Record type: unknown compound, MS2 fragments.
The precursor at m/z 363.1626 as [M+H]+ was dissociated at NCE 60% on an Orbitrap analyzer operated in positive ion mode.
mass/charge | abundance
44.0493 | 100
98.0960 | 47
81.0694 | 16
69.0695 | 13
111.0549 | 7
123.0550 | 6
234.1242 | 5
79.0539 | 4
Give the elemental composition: C18H20F2N4O2. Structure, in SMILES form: Cc1cnc(OCC2CCCN(C(=O)Nc3c(F)cccc3F)C2)nc1.
